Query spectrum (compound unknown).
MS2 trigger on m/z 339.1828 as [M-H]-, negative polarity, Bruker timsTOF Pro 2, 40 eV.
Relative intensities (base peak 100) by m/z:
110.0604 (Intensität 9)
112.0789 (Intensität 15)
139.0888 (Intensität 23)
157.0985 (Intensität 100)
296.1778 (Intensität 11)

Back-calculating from [M-H]-, 339.1828 + 1.0073 yields a neutral mass of 340.1901 Da.
Within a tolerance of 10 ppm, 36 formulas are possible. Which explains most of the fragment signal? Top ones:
C19H24N4O2 +0.4 ppm, 100%
C9H22F2N10O2 +1.6 ppm, 100%
C11H28N6O4S +2.4 ppm, 100%
C16H25FN4O3 -2.9 ppm, 100%
C14H24F4N4O +4.3 ppm, 100%
Rather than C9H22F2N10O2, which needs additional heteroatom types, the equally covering C19H24N4O2 is selected (+0.4 ppm, RDBE 10).
Given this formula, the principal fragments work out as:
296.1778 C18H22N3O-, loss of isocyanic acid (CHNO)
157.0985 C7H13N2O2-, loss of C12H10N2
139.0888 C7H11N2O-, loss of C12H12N2O
112.0789 C6H10NO-, loss of C13H13N3O
110.0604 C6H8NO-, loss of C13H15N3O
Answer: C19H24N4O2, O=C(NCc1ccc(Nc2ccncc2)cc1)NCC1CCOCC1
